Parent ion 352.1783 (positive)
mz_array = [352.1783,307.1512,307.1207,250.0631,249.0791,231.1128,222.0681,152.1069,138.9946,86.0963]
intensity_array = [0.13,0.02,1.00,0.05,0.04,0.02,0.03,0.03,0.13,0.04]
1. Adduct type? [M+H]+
2. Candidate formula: C18H26ClN3O2
3. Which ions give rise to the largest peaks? 307.1207 C16H20ClN2O2+; 250.0631 C13H13ClNO2+; 249.0791 C13H14ClN2O+; 222.0681 C12H13ClNO+; 152.1069 C9H14NO+; 138.9946 C7H4ClO+; 86.0963 C5H12N+
4. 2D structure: CN(C)CCCNC(=O)C1CCN(C(=O)c2ccccc2Cl)CC1
5. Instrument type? Orbitrap ID-X
6. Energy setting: 30% (normalized)
